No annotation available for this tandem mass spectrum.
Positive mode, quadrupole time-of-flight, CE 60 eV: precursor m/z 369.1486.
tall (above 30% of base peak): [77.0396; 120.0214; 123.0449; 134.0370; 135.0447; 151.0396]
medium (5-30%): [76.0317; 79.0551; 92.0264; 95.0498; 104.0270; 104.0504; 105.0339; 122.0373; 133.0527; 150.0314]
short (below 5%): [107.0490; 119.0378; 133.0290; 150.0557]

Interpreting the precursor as [M+H]+ gives M = 369.1486 - 1.0073, i.e. 368.1413 Da.
Of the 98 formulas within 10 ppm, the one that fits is C17H24N2O5S (+2.0 ppm, RDBE 7).
My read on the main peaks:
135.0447 C8H7O2+, loss of C9H18N2O3S; methylenedioxybenzyl or methoxybenzoyl
134.0370 C8H6O2+, loss of C9H19N2O3S
133.0527 C8H7NO+, loss of C9H18NO4S
105.0339 C7H5O+, loss of C10H20N2O4S; benzoyl
95.0498 C6H7O+, loss of C11H18N2O4S
92.0264 C6H4O+, loss of C11H21N2O4S
77.0396 C6H5+, loss of C11H20N2O5S; phenyl
Interpreted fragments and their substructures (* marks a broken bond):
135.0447 *C(=O)c1cc(*)ccc1OC
134.0370 *C(=O)c1cc(*)ccc1OC
105.0339 *c1ccc(OC)c(*)c1
The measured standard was N,N-diethyl-4-methoxy-3-{3-oxa-6-azabicyclo[3.1.1]heptane-6-carbonyl}benzene-1-sulfonamide (C17H24N2O5S), SMILES c1cc(OC)c(C(=O)N2C3COCC2C3)cc1S(=O)(=O)N(CC)CC.
